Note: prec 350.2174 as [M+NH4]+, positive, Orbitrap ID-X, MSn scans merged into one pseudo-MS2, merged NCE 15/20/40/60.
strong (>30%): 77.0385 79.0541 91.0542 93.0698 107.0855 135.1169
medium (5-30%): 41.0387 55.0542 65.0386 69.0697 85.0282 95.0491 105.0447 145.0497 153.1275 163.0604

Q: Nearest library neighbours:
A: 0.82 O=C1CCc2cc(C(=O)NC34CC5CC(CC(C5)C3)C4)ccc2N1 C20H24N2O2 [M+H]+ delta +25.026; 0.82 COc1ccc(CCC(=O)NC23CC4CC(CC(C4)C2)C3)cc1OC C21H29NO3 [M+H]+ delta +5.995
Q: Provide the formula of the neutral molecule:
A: C16H28O7
Q: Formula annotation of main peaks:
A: 135.1169 C10H15+; 107.0855 C8H11+; 93.0698 C7H9+; 79.0541 C6H7+; 77.0385 C6H5+
Q: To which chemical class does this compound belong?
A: Lipids and lipid-like molecules > Prenol lipids > Terpene glycosides
Q: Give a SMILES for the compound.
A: CC(C)C1(OC2OC(CO)C(O)C(O)C2O)CC=C(CO)CC1
